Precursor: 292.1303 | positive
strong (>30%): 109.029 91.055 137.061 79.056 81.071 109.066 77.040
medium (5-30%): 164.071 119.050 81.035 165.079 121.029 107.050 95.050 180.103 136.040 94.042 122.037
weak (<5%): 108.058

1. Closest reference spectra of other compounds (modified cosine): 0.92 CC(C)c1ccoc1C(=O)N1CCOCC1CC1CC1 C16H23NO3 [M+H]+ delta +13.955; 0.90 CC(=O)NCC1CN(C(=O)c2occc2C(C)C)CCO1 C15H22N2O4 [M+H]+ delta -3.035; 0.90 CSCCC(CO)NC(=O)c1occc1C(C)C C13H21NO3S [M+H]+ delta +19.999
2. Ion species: [M+H]+
3. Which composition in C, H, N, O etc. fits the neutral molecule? C14H17N3O4
4. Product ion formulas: 137.061 C8H9O2+, 109.029 C6H5O2+, 91.055 C7H7+
5. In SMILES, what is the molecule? CC(C)c1ccoc1C(=O)NCCn1cnc(C(=O)O)c1
6. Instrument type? Bruker timsTOF Pro 2
7. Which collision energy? 60 eV
